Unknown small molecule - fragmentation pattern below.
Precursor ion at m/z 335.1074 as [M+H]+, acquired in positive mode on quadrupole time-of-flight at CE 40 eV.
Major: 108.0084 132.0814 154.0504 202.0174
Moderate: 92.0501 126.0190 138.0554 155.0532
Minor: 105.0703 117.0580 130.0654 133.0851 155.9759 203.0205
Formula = C16H18N2O4S
Smiles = CCn1cc(S(=O)(=O)N2CCc3ccccc3C2)cc1C(=O)O
